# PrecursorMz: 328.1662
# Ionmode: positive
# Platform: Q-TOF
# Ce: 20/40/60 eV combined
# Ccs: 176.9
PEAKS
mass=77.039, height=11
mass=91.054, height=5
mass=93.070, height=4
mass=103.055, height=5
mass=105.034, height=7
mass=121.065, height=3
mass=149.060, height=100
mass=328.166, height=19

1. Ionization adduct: [M+H]+
2. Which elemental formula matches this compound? C18H21N3O3
3. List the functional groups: tertiary amine, benzene ring, pyrimidine
4. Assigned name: 6-[(2,3-dihydro-1,4-benzodioxin-5-yl)methyl]-4-ethoxy-5H,6H,7H,8H-pyrido[4,3-d]pyrimidine
5. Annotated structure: CCOc1ncnc2c1CN(Cc1cccc3c1OCCO3)CC2
